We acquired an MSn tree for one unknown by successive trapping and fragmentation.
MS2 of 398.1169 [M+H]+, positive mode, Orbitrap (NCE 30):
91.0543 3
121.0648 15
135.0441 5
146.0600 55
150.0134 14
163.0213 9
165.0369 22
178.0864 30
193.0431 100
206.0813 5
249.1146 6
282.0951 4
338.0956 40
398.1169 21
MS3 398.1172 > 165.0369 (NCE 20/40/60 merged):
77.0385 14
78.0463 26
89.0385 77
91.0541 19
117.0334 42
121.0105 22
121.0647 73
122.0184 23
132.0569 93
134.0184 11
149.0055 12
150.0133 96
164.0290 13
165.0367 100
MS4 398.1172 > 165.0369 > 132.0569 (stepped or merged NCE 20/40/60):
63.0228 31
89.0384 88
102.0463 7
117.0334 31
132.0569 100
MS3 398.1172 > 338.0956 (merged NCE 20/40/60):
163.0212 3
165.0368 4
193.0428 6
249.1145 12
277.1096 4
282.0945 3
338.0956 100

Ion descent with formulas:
C20H20N3O4S+ -(C2H4O2)-> C18H16N3O2S+
Q: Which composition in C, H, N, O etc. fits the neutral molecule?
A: C20H19N3O4S
Q: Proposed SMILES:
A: COC(=O)C(Cc1ccccc1)NC(=O)c1snnc1-c1ccc(OC)cc1
